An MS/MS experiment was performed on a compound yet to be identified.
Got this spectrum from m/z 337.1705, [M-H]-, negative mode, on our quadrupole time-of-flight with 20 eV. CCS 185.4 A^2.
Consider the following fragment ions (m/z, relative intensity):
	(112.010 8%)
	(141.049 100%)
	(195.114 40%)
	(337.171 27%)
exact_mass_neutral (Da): 338.1776
Parent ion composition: C16H25N4O2S-
Note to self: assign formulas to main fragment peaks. 195.114 C10H15N2O2-; 141.049 C6H9N2S-; 112.010 C4H4N2S-
m/z 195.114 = C10H15N2O2-
The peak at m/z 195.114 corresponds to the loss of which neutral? C6H10N2S
Formula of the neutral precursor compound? C16H26N4O2S
DBE: 6
Key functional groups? amide, thiazole
Elucidated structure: N(CCNC(=O)c1sc(NCC)nc1C)C(=O)CC1CCCC1
Substance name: 2-cyclopentyl-N-(2-{[2-(ethylamino)-4-methyl-1,3-thiazol-5-yl]formamido}ethyl)acetamide
